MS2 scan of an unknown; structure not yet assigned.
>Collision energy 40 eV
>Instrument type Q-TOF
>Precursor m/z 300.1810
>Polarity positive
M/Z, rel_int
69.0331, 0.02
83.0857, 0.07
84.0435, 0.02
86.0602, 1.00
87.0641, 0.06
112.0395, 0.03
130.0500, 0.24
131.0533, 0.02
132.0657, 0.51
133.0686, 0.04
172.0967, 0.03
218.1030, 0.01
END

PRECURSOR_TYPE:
[M+H]+
Formula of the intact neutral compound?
C15H25NO5
Canonical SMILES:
C1CCCCC1OC(CC)C(=O)N1CCOC(C(=O)O)C1
